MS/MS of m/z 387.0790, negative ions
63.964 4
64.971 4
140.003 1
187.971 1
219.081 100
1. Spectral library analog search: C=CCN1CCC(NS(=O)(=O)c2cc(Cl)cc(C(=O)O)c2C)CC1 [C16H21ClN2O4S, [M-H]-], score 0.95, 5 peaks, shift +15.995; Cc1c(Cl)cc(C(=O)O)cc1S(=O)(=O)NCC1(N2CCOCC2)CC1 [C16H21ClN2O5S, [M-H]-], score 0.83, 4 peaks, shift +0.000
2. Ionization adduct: [M-H]-
3. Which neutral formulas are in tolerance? C16H21ClN2O5S (+0.8 ppm), C13H23F2N2O3PS2 (+1.8 ppm), C19H17ClF4O2 (+2.5 ppm); 190 CHNOPSFCl formulas within 10 ppm
4. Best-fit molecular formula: C16H21ClN2O5S
5. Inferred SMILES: Cc1c(C(=O)O)cc(Cl)cc1S(=O)(=O)N1CCC2OCCN(C)C2C1
6. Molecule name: 5-chloro-2-methyl-3-({4-methyl-octahydro-2H-pyrido[4,3-b][1,4]oxazin-6-yl}sulfonyl)benzoic acid
7. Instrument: Bruker timsTOF Pro 2
8. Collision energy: 40 eV
9. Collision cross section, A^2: 185.9
